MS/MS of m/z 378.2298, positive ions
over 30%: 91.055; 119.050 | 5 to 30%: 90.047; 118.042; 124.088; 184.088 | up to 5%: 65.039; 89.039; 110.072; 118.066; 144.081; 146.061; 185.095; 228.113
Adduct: [M+H]+
Formula: C22H27N5O
Diagnostic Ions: 91.055 = benzyl/tropylium
Smiles: CC(CNC(=O)c1cccc(CN(C)Cc2ccccc2)c1)c1nncn1C
Instrument: Bruker timsTOF Pro 2
Collision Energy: 60 eV
Ccs: 185.3
